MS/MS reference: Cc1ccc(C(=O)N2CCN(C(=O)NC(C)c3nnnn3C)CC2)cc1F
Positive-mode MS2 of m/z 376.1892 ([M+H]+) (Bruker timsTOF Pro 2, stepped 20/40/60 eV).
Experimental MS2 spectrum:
abundant: m/z 137.040 [C8H6FO+], 223.124 [C12H16FN2O+]
less abundant: m/z 109.045 [C7H6F+], 154.073 [C5H8N5O+], 376.190 [C17H23FN7O2+], 249.104 [C13H14FN2O2+], 113.046, 292.146 [C15H19FN3O2+]
